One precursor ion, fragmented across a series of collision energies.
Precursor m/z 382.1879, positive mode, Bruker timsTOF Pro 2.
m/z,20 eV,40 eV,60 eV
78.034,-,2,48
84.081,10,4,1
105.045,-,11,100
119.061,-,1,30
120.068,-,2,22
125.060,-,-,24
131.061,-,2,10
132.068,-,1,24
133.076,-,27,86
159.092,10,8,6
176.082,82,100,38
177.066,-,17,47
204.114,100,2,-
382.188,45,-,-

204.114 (C11H14N3O+) dominates at low energy and 105.045 (C6H5N2+) at high energy.
Question: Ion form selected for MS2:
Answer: [M+H]+
Question: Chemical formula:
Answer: C20H23N5O3
Question: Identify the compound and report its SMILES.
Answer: COc1ccc(-c2noc(N3CCC(Nc4cccnc4)CC3)n2)cc1OC
Question: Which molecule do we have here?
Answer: N-{1-[3-(3,4-dimethoxyphenyl)-1,2,4-oxadiazol-5-yl]piperidin-4-yl}pyridin-3-amine
